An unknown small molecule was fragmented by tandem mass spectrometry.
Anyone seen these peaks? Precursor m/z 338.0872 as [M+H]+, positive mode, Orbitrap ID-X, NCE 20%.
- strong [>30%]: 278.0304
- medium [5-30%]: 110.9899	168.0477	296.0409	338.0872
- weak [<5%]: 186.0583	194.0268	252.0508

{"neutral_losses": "C3H6 (propene) to 296.0409", "formula": "C16H19NO3S2", "smiles": "CCc1c(C)sc(NC(=O)c2cccs2)c1C(=O)OC(C)C"}
